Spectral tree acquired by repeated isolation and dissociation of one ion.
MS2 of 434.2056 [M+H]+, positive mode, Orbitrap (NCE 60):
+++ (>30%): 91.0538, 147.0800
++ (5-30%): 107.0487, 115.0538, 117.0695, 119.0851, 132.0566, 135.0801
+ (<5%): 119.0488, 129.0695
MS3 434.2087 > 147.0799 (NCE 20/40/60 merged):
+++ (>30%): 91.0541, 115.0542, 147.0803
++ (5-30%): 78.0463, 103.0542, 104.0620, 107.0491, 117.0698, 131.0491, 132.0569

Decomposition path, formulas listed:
C25H28N3O4+ -(C15H17N3O3)-> C10H11O+
{"formula": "C25H27N3O4", "name": "3-[5-(3-METHOXYPHENYL)-1,2,4-OXADIAZOL-3-YL]-1-[1-(4-METHOXYPHENYL)CYCLOPROPANECARBONYL]PIPERIDINE", "smiles": "COc1ccc(C2(C(=O)N3CCCC(c4noc(-c5cccc(OC)c5)n4)C3)CC2)cc1"}
